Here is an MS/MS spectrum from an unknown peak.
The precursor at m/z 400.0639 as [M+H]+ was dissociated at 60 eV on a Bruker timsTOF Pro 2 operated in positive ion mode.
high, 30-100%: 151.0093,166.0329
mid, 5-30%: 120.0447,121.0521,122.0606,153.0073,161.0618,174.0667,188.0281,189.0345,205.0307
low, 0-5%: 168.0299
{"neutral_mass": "399.0557", "precursor_ion": "C18H15ClN5O2S+", "fragments": "188.0281 C9H6N3S+; 174.0667 C9H8N3O+", "formula": "C18H14ClN5O2S", "rdbe": "14", "groups": "methoxy, thioether, benzene ring, aryl chloride", "smiles": "COc1ccccc1-n1cnnc1SCc1nc(-c2ccc(Cl)cc2)no1", "name": "3-(4-chlorophenyl)-5-({[4-(2-methoxyphenyl)-4H-1,2,4-triazol-3-yl]sulfanyl}methyl)-1,2,4-oxadiazole"}
